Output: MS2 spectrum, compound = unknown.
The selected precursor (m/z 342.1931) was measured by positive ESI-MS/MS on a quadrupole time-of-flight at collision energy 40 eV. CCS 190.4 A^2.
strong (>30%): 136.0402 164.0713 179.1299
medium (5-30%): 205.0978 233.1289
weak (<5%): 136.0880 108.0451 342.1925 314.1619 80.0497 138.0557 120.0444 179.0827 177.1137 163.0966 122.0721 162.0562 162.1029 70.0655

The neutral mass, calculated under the [M+H]+ assumption, is 342.1931 - 1.0073 = 341.1858 Da.
Accurate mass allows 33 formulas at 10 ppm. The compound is C18H23N5O2 (+1.9 ppm, 10 rings plus double bonds).
Product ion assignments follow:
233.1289 C13H17N2O2+, loss of C5H7N3
205.0978 C11H13N2O2+, loss of C7H11N3
179.1299 C9H15N4+, loss of C9H9NO2
164.0713 C9H10NO2+, loss of C9H14N4
136.0880 C7H10N3+, loss of C11H14N2O2
136.0402 C7H6NO2+, loss of C11H18N4
108.0451 C6H6NO+, loss of C12H18N4O
Substructure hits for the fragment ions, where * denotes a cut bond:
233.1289 *CCN(CC*)C(=O)c1ccc(C)nc1OCC
179.1299 *N1CCN(c2ccnc(C)n2)CC1
164.0713 *C(=O)c1ccc(C)nc1OCC
136.0402 *Oc1nc(C)ccc1C(*)=O
Top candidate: 4-[4-(2-ethoxy-6-methylpyridine-3-carbonyl)piperazin-1-yl]-2-methylpyrimidine, C18H23N5O2, SMILES CCOc1nc(C)ccc1C(=O)N1CCN(c2ccnc(C)n2)CC1
